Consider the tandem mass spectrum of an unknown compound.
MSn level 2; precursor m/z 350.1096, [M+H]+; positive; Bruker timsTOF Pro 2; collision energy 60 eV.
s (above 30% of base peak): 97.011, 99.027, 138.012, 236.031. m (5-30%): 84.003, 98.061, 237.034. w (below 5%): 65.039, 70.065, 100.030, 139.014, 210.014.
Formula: C17H20ClN3OS
Smiles: Cc1nc(-c2ccc(Cl)cc2)sc1C(C)NC(=O)C1CCNC1
